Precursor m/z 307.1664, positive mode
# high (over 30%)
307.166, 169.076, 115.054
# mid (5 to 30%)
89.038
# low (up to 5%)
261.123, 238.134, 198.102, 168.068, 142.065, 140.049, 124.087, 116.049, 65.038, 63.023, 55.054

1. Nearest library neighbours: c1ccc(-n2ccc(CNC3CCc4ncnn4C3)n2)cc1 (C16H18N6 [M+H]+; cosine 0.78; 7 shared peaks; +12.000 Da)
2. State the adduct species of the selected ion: [M+H]+
3. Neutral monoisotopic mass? 306.1593
4. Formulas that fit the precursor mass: C13H23FN2O5 (+0.1 ppm), C17H18N6 (-0.6 ppm), C9H22N8O2S (+1.6 ppm), C15H27ClO4 (-2.2 ppm); 12 CHNOPSFCl formulas within 5 ppm
5. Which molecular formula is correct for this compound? C17H18N6
6. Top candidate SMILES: c1ncncc1-c1ccc(CN2CC(Cn3cncn3)C2)cc1
7. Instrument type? Orbitrap ID-X, MSn scans merged into one pseudo-MS2
8. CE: NCE 15/20/30/40/60 merged
